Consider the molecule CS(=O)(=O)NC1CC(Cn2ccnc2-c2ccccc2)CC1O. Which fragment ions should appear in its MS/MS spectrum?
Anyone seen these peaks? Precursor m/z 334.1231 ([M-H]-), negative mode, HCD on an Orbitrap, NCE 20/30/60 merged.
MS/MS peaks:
# Mid-size peaks, 5-30%
78.9854, 63.9619, 78.9728
# Big peaks, 30-100%
143.0609, 334.1231, 93.9963
